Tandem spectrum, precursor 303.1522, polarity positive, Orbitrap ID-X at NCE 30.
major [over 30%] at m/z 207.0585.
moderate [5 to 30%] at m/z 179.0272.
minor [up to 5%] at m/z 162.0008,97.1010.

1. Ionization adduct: [M+H]+
2. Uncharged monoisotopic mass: 302.1453
3. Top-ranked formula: C17H22N2OS
4. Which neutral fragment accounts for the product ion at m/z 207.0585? C7H12
5. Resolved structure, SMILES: O=c1c2ccccc2nc(SCC)n1C1CCC(C)CC1
